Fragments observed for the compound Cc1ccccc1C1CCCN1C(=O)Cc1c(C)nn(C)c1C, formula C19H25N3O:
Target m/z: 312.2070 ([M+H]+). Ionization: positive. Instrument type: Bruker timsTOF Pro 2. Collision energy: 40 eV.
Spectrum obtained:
82.065;21 105.070;48 117.070;43 123.092;999 130.078;50 145.102;143 151.087;119 312.207;58
Collision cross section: 178.8
